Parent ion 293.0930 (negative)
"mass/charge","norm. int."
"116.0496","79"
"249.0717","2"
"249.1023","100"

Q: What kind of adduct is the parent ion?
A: [M-H]-
Q: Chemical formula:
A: C17H14N2O3
Q: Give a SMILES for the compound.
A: c1ccc2[nH]c(C(=O)NC(C(=O)O)c3ccccc3)cc2c1
Q: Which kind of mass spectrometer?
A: Orbitrap ID-X
Q: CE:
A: NCE 15/20/60 merged
